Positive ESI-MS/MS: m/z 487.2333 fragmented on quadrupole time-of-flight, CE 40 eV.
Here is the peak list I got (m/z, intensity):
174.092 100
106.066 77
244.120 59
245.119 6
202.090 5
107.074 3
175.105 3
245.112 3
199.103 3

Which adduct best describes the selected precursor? [2M+H]+. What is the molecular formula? C12H13N5O. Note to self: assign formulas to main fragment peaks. 244.120 C12H14N5O+, 174.092 C11H12NO+, 107.074 C7H9N+, 106.066 C7H8N+. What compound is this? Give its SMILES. O=C(Nc1ccc(Cc2nnn[nH]2)cc1)C1CC1.
